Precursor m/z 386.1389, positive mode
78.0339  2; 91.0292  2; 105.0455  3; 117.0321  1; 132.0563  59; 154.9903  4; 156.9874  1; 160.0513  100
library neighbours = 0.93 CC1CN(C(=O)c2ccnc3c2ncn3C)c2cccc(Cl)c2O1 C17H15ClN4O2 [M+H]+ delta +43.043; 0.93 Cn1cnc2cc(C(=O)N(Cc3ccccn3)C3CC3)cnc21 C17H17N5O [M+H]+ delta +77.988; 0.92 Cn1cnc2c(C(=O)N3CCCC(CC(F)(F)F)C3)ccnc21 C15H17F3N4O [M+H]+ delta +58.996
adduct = [M+H]+
formula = C19H20ClN5O2
rdbe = 12
groups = amide; benzene ring; pyridine; pyrazole; aryl chloride
smiles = CC(C)CNC(=O)c1ccc(NC(=O)c2cnc3c(cnn3C)c2)cc1Cl
name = N-{3-chloro-4-[(2-methylpropyl)carbamoyl]phenyl}-1-methyl-1H-pyrazolo[3,4-b]pyridine-5-carboxamide
instrument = Bruker timsTOF Pro 2
collision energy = 60 eV
ccs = 202.5
